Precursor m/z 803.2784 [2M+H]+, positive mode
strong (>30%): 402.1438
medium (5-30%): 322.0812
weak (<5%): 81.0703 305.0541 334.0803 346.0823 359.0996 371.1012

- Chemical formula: C21H18F3N3O2
- Assigned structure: Cc1noc2nc(-c3cccc(C(F)(F)F)c3)cc(C(=O)N3CC4CC3(C)C4)c12
- Instrument: Bruker timsTOF Pro 2
- CE: 20/40/60 eV combined
- CCS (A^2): 262.6
